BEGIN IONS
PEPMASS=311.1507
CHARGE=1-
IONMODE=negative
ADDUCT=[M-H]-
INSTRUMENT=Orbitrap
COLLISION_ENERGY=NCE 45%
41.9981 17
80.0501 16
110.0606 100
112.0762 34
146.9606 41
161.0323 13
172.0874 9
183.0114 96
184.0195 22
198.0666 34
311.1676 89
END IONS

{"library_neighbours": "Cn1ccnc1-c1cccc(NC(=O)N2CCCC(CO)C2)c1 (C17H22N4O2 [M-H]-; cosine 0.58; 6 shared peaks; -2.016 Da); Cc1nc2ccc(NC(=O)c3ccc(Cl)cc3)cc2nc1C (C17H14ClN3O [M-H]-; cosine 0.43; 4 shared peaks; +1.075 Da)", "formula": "C17H20N4O2"}
